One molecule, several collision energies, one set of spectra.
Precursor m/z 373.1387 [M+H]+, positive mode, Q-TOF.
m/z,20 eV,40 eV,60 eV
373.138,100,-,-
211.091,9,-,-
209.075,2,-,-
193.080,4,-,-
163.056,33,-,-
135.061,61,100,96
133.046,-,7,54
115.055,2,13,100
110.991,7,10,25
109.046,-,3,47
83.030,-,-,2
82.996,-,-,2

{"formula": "C20H21FN2O2S", "smiles": "O=C(c1ccsc1)N1CCCN(C(=O)C2(c3ccc(F)cc3)CC2)CC1"}
